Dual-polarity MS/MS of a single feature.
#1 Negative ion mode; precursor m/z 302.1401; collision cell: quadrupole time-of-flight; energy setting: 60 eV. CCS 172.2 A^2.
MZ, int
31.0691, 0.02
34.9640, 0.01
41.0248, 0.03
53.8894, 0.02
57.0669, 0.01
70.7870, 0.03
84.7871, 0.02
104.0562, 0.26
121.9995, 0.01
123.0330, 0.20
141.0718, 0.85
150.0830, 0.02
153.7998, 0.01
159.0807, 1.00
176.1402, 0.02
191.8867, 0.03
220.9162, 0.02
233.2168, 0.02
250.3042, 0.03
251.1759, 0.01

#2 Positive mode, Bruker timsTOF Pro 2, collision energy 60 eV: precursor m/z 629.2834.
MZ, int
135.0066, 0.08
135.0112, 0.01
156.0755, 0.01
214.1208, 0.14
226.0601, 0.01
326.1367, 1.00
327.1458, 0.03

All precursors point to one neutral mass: 303.1474 from 302.1401 as [M-H]-, 303.1471 from 629.2834 as [2M+Na]+.
Identify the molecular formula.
C17H21NO4
Fragment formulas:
from the [2M+Na]+ precursor, 326.1367 C17H21NNaO4+, 214.1208 C12H17NNaO+, 135.0066 C7H3O3+
Structure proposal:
O=C(O)C1CC1C(=O)NCC1(c2ccccc2)CCOCC1
